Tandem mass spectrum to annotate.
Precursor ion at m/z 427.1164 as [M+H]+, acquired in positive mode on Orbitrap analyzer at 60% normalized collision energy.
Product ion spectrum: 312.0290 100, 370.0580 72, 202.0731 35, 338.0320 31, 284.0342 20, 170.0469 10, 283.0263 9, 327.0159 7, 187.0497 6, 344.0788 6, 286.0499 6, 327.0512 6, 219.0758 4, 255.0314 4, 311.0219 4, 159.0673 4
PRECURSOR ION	C21H20ClN4O4+
FRAGMENTS	370.0580 C18H13ClN3O4+; 344.0788 C17H15ClN3O3+; 338.0320 C17H9ClN3O3+; 283.0263 C15H8ClN2O2+; 187.0497 C10H7N2O2+
FORMULA	C21H19ClN4O4
CLASS	Quinoline carboxamides
NAME	Lenvatinib
SMILES	C1CC1NC(=O)Nc1ccc(Oc2ccnc3cc(OC)c(C(N)=O)cc23)cc1Cl
